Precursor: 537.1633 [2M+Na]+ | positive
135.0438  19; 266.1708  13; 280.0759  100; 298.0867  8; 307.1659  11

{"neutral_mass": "257.0863", "formula": "C12H13F2NO3", "smiles": "COc1cccc(C(=O)N2CC(OC(F)F)C2)c1", "instrument": "Bruker timsTOF Pro 2", "collision_energy": "40 eV", "ccs": "232.8"}
